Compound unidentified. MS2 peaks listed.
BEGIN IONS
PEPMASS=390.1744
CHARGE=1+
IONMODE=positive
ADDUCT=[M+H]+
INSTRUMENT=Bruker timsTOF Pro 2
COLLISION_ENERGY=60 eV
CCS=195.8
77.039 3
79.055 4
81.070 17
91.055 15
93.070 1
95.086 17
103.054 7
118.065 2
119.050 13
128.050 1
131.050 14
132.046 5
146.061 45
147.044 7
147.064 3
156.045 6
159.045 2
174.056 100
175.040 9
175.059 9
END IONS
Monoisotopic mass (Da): 389.1661
Elemental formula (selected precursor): C21H28NO4S+
What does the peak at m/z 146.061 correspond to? C9H8NO+
Signature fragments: 77.039 = phenyl
Candidate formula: C21H27NO4S
DBE: 9
Substructures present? amide; benzene ring; furan
Propose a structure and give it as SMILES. C1CCCC12CCCCC2NC(=O)c1oc2ccccc2c1CS(C)(=O)=O
